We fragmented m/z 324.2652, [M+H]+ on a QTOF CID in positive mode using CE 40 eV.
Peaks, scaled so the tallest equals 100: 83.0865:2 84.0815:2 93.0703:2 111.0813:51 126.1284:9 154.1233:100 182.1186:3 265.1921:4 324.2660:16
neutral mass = 323.2573
diagnostic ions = 84.0815 = tetrahydropyridinium (piperidine type)
formula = C18H33N3O2
groups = amide; tertiary amine; piperidine; pyrrolidine
name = 2-{7-oxa-2-azaspiro[4.5]decan-2-yl}-N-[1-(propan-2-yl)piperidin-4-yl]acetamide
smiles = CC(C)N1CCC(NC(=O)CN2CCC3(CCCOC3)C2)CC1
